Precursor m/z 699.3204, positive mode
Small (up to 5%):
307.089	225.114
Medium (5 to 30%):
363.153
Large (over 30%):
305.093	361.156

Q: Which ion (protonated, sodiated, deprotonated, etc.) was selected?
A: [2M+Na]+
Q: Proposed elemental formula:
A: C17H26N2O3S
Q: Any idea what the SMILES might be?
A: CC(C)(C)NS(=O)(=O)Cc1cccc(C(=O)N2CCCCC2)c1
Q: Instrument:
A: Bruker timsTOF Pro 2
Q: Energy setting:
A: 60 eV
Q: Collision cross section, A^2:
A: 260.6
